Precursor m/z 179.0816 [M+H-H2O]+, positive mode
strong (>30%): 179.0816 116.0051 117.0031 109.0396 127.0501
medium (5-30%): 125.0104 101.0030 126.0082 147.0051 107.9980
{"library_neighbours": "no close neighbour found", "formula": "C9H12N2O3", "smiles": "Cn1nc(C(=O)O)cc1C1CCCO1", "instrument": "Orbitrap ID-X", "collision_energy": "NCE 20%"}
